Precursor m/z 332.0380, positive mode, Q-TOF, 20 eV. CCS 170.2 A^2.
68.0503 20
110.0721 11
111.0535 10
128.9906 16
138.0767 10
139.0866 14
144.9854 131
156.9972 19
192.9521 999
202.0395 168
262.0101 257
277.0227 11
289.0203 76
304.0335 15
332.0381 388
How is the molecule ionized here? [M+H]+. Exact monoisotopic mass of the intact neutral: 331.0306. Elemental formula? C11H11ClFN5O2S. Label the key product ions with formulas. 262.0101 C10H10ClFNO2S+; 202.0395 C5H8N5O2S+; 192.9521 C6H3ClFO2S+. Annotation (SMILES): O=S(=O)(c1ccc(Cl)cc1F)N1CCC(c2nn[nH]n2)C1.
